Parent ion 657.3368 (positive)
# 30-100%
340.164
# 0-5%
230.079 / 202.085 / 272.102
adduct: [2M+Na]+
formula: C17H23N3O3
fragments: 340.164 C17H23N3NaO3+
rdbe: 8
smiles: CCc1cc(C)c(C(=O)NC(C)c2nc(C3CCCC3)no2)o1
instrument: Bruker timsTOF Pro 2
collision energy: 20/40/60 eV combined
ccs: 256.2
